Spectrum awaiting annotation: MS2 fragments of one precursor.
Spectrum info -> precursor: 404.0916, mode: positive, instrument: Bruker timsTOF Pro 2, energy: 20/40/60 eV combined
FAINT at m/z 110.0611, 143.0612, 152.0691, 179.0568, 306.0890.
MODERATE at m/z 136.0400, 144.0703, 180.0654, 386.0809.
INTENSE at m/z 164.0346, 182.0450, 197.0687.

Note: [M+H]+ assumed; M = 404.0916 - 1.0073 = 403.0843 Da.
Accurate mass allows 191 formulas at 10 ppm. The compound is C18H17N3O6S (+1.3 ppm, 12 rings plus double bonds).
Proposed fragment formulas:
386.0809 C18H16N3O5S+, loss of water (H2O)
182.0450 C8H8NO4+, loss of C10H10N2O2S
180.0654 C9H10NO3+, loss of C9H8N2O3S
164.0346 C8H6NO3+, loss of C10H12N2O3S
152.0691 C8H10NO2+, loss of C10H8N2O4S
143.0612 C9H7N2+, loss of C9H11NO6S
136.0400 C7H6NO2+, loss of C11H12N2O4S
Putative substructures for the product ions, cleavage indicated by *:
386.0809 *C(=O)c1cc(NS(=O)(=O)c2cnn(-c3ccccc3)c2)c(OC)c(OC)c1
180.0654 *Nc1cc(C(*)=O)cc(OC)c1OC
152.0691 *Nc1cc(*)cc(OC)c1OC
143.0612 *c1cnn(-c2ccccc2)c1
Taken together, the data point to COc1cc(C(=O)O)cc(NS(=O)(=O)c2cnn(-c3ccccc3)c2)c1OC (C18H17N3O6S).
